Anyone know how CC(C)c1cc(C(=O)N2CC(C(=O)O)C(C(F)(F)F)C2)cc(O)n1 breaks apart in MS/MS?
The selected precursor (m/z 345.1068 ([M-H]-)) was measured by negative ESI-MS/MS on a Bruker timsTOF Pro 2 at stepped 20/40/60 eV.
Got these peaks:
161.0725 100
345.1072 87
281.1118 27
241.0991 26
179.0829 24
261.1057 18
213.1041 16
191.0827 13
301.1169 13
325.1008 7
